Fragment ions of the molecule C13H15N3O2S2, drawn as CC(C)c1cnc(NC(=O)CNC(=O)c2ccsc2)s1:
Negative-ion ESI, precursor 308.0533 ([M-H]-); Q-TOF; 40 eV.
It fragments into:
**0-5%** 94.996 [C5H3S-]	208.019 [C8H6N3O2S-]
**5-30%** 99.001 [C3H3N2S-]	122.007 [C6H4NS-]	138.002 [C6H4NOS-]
**30-100%** 97.994 [C3H2N2S-]	141.049 [C6H9N2S-]	165.997 [C7H4NO2S-]
Collision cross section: 177.2
